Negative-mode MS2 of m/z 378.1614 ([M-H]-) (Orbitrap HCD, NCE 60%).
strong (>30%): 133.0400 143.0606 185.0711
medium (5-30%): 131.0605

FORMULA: C22H22FN3O2
RDBE: 13
CLASS: Carbonyl compounds
GROUPS: ketone; tertiary amine; benzene ring; imidazole; aryl fluoride
SMILES: O=C(CCCN1CC=C(n2c(=O)[nH]c3ccccc32)CC1)c1ccc(F)cc1
NAME: droperidol
